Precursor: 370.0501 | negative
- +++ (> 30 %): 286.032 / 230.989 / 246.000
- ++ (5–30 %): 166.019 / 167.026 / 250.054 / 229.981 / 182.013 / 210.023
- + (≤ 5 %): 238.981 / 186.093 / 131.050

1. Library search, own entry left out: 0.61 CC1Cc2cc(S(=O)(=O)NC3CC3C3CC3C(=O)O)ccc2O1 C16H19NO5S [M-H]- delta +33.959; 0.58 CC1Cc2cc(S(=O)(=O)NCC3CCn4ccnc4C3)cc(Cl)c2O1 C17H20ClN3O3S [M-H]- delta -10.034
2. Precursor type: [M-H]-
3. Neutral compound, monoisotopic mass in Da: 371.0570
4. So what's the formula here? C14H17ClF3NO3S
5. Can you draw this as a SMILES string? CCC(CC(F)(F)F)NS(=O)(=O)c1cc(Cl)c2c(c1)CC(C)O2
6. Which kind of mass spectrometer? Bruker timsTOF Pro 2
7. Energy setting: 40 eV
8. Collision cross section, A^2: 178.7
